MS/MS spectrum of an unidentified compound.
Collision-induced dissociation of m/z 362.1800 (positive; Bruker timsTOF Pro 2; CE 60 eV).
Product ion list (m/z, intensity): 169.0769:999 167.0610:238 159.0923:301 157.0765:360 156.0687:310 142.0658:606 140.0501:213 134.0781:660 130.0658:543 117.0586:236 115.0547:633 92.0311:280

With [M+H]+ as the ion type, we get M = 362.1800 - 1.0073 = 361.1727.
Candidates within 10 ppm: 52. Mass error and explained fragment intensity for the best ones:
C18H21F2N5O +3.6 ppm, 100%
C17H23N5O4 -6.3 ppm, 83%
C21H20FN5 +6.8 ppm, 83%
Going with C18H21F2N5O here - most fragments fit it, +3.6 ppm off, RDBE 10.
Identify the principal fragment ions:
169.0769 C8H10FN2O+, loss of C10H12FN3
167.0610 C8H8FN2O+, loss of C10H14FN3
159.0923 C7H12FN2O+, loss of C11H10FN3
157.0765 C10H9N2+, loss of C8H13F2N3O
142.0658 C7H9FNO+, loss of C11H13FN4
134.0781 C6H10F2N+, loss of C12H12N4O
92.0311 C3H4F2N+, loss of C15H18N4O
Parts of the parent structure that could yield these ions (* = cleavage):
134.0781 *C1CCN(CC(F)F)C1
Output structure O=C(NC1CCN(CC(F)F)C1)N1Cc2cnn(-c3ccccc3)c2C1, formula C18H21F2N5O.
